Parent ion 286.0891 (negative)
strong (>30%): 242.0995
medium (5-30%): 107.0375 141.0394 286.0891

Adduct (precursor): [M-H]-. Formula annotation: C13H15F2NO4. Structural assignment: N(C(=O)OC(C)(C)C)c1ccc(C(F)(F)C(=O)O)cc1. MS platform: Orbitrap ID-X. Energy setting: merged NCE 15/20/60.
